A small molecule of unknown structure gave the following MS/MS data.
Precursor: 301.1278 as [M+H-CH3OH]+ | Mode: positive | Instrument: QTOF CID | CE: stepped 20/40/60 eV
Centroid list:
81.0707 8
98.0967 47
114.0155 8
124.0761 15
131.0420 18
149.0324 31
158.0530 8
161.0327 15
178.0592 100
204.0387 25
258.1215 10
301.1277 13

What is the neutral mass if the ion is [M+H-CH3OH]+? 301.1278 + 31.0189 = 332.1467 Da.
Filtering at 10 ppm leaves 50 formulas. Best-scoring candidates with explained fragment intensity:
C15H23F2N2O2P +0.7 ppm, 100%
C9H25FN6O2S2 +0.9 ppm, 89%
C14H19F3N4O2 +2.2 ppm, 100%
C12H16N10O2 +2.9 ppm, 94%
Equal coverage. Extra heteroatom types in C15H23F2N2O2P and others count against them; C14H19F3N4O2 stands (+2.2 ppm, RDBE 6).
Top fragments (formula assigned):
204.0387 C7H5F3N3O+, loss of C6H11N
178.0592 C6H7F3N3+, loss of C7H9NO
161.0327 C6H4F3N2+, loss of C7H12N2O
158.0530 C6H6F2N3+, loss of C7H10FNO
149.0324 C5H4F3N2+, loss of C8H12N2O
131.0420 C5H5F2N2+, loss of C8H11FN2O
124.0761 C7H10NO+, loss of C6H6F3N3
114.0155 C5H2F2N+, loss of C8H14FN3O
98.0967 C6H12N+, loss of C7H4F3N3O
Substructures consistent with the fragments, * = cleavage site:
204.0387 *C(=O)NCc1nccc(C(F)(F)F)n1
178.0592 *NCc1nccc(C(F)(F)F)n1
161.0327 *Cc1nccc(C(F)(F)F)n1
149.0324 *c1nccc(C(F)(F)F)n1
Compound: O(C)C(C)(CNC(=O)NCc1nccc(C(F)(F)F)n1)C1CC1; Formula: C14H19F3N4O2
